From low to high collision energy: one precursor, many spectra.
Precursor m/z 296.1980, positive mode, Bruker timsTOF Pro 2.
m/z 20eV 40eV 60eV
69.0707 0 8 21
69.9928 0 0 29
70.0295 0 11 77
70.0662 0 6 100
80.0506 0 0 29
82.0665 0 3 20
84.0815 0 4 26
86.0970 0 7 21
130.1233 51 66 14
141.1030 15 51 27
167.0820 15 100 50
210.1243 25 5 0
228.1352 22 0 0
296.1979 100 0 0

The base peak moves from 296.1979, C15H26N3O3+, at the lowest energy to 70.0662, C4H8N+, at the highest.
1. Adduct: [M+H]+
2. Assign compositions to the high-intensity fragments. 228.1352 C10H18N3O3+; 210.1243 C10H16N3O2+; 167.0820 C8H11N2O2+; 141.1030 C7H13N2O+; 130.1233 C7H16NO+; 86.0970 C5H12N+; 84.0815 C5H10N+; 82.0665 C5H8N+
3. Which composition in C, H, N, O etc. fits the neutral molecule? C15H25N3O3
4. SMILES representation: CCC1(C)CN(C(=O)Nc2cc(C(C)(C)C)on2)CCO1
